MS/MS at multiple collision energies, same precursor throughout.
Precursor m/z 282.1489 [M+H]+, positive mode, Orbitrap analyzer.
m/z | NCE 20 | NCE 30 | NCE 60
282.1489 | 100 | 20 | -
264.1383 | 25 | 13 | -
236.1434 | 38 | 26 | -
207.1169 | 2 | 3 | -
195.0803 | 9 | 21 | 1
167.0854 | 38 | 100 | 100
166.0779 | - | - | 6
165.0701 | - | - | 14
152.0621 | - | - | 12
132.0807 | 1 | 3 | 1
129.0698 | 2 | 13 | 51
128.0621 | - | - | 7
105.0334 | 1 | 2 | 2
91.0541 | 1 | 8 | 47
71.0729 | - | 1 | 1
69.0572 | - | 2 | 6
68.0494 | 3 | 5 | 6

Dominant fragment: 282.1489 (C18H20NO2+) at low energy, 167.0854 (C13H11+) at high energy.
{"fragments": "264.1383 C18H18NO+, 236.1434 C17H18N+, 195.0803 C14H11O+, 167.0854 C13H11+, 165.0701 C13H9+, 152.0621 C12H8+, 129.0698 C10H9+, 91.0541 C7H7+", "formula": "C18H19NO2", "name": "(S)-2,2-diphenyl-2-(pyrrolidin-3-yl)acetic acid", "smiles": "O=C(O)C(c1ccccc1)(c1ccccc1)C1CCNC1"}
